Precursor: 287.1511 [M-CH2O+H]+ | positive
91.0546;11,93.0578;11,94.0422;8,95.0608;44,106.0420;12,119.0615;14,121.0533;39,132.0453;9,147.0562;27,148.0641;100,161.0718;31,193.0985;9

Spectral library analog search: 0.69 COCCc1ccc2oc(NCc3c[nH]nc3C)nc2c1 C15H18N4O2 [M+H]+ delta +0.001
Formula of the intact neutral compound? C16H20N4O3
Determine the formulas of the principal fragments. 193.0985 C10H13N2O2+, 161.0718 C9H9N2O+, 148.0641 C8H8N2O+, 147.0562 C8H7N2O+, 132.0453 C8H6NO+, 119.0615 C7H7N2+, 95.0608 C5H7N2+, 91.0546 C7H7+
Interpret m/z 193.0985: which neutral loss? C5H6N2
Please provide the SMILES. C(=O)(c1conc1CC)N1CC2CCCC2(c2nc(C)no2)C1
Name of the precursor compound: 5-[(3aR,6aR)-2-(3-ethyl-1,2-oxazole-4-carbonyl)-octahydrocyclopenta[c]pyrrol-3a-yl]-3-methyl-1,2,4-oxadiazole
Which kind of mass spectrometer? Bruker timsTOF Pro 2
Which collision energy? 60 eV
CCS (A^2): 171.0
